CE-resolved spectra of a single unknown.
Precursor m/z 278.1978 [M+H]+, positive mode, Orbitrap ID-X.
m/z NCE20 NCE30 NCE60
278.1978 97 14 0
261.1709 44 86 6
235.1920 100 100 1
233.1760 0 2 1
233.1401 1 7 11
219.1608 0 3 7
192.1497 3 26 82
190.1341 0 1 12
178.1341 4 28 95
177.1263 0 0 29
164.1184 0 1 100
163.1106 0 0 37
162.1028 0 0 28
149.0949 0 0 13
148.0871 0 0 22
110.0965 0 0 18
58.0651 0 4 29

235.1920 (C13H23N4+) rules the low-energy spectrum, and 164.1184 (C9H14N3+) rules the high-energy one.
formula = C14H23N5O
smiles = CC(C)(C)c1ccnc(N2CCCN(C(N)=O)CC2)n1
